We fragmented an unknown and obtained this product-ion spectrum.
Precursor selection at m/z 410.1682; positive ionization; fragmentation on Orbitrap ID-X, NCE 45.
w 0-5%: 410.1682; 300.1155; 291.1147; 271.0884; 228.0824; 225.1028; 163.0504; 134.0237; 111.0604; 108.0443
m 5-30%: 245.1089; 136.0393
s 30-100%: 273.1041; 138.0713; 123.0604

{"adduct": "[M+H]+", "neutral_mass": "409.1602", "precursor_ion": "C23H22F2N3O2+", "fragments": "273.1041 C15H14FN2O2+; 245.1089 C14H14FN2O+; 138.0713 C8H9FN+; 136.0393 C7H6NO2+; 123.0604 C8H8F+", "formula": "C23H21F2N3O2", "rdbe": "14", "groups": "amide; benzene ring; pyridine; aryl fluoride", "smiles": "Cc1cc(CNC(=O)c2cncc(C(=O)NCc3ccc(F)c(C)c3)c2)ccc1F"}
